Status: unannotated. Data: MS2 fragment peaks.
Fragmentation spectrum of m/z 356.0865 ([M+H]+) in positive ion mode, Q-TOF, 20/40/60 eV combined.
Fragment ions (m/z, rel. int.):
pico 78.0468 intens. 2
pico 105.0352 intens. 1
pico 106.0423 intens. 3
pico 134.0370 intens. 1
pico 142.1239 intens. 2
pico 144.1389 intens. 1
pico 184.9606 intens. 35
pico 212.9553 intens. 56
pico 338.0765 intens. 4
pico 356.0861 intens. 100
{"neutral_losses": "H2O (water) to 338.0765", "formula": "C16H22BrNO3", "smiles": "CCCC1(CO)CCN(Cc2ccc(C(=O)O)cc2Br)C1"}
